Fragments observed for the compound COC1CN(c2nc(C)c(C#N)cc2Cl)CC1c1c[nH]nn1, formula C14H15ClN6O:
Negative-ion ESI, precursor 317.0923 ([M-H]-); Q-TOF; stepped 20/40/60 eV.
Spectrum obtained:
166.018 (20) C7H5ClN3-
216.033 (5) C11H7ClN3-
230.049 (34) C12H9ClN3-
257.060 (7)
285.066 (99) C13H10ClN6-
317.092 (100) C14H14ClN6O-
CCS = 186.3
